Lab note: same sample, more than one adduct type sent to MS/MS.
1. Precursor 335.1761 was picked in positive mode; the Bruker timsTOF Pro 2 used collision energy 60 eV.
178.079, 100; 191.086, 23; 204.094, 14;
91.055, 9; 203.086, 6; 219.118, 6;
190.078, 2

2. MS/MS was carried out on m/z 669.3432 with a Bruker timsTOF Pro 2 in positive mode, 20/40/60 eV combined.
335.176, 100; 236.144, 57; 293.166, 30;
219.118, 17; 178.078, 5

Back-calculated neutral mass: 334.1688 from 335.1761 as [M+H]+; 334.1680 from 669.3432 as [2M+H]+.
1. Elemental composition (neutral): C21H22N2O2
2. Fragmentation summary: from the [2M+H]+ precursor, 335.176 C21H23N2O2+; 293.166 C19H21N2O+; 236.144 C17H18N+; 219.118 C17H15+; 178.078 C14H10+
3. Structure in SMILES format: CC(=O)NCC(=O)NCC1CC2c3ccccc3C1c1ccccc12
